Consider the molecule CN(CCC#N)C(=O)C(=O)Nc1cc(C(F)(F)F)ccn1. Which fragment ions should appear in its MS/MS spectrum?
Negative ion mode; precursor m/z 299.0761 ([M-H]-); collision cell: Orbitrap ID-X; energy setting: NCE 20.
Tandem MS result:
S, >30%: 246.049, 161.033, 175.048, 137.035
W, <5%: 41.998, 299.076, 162.028
